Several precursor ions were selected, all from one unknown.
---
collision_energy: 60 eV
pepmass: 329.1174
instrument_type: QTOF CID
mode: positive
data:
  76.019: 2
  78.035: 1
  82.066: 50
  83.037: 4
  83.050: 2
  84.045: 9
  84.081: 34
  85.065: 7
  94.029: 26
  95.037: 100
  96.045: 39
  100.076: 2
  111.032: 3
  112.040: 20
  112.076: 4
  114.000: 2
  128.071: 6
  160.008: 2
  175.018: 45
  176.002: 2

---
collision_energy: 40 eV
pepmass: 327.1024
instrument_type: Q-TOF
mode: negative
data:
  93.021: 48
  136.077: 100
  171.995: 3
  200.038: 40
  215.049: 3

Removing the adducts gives 328.1101 from 329.1174 as [M+H]+, 328.1097 from 327.1024 as [M-H]-.
- Composition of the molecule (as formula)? C14H20N2O5S
- Assigned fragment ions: from the [M+H]+ precursor, 96.045 C5H6NO+, 95.037 C5H5NO+, 94.029 C5H4NO+, 84.081 C5H10N+, 82.066 C5H8N+
- Predicted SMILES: CC(C)Oc1cncc(S(=O)(=O)N2CCCC2(C)C(=O)O)c1
